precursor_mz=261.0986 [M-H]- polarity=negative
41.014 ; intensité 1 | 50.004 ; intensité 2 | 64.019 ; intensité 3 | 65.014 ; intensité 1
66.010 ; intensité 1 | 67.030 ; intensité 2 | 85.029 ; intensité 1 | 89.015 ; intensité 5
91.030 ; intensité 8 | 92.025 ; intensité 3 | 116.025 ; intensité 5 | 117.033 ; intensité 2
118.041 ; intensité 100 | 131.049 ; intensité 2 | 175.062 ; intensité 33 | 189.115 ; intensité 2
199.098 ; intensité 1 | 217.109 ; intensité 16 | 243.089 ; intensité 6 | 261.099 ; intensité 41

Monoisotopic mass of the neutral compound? 262.1066. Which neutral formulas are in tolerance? C12H22O2S2 (-0.9 ppm), C7H14F4N4O2 (+2.2 ppm), C12H14N4O3 (-2.7 ppm); 9 CHNOPSFCl formulas within 5 ppm. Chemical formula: C12H14N4O3. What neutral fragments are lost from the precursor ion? H2O (water) to 243.089, CO2 (carbon dioxide) to 217.109. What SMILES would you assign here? CN(CCCC(=O)O)C(=O)c1ncnc2[nH]ccc12. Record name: 4-[methyl(7H-pyrrolo[2,3-d]pyrimidine-4-carbonyl)amino]butanoic acid. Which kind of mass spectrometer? Orbitrap ID-X, MSn scans merged into one pseudo-MS2. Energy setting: merged NCE 20/30/40/60.
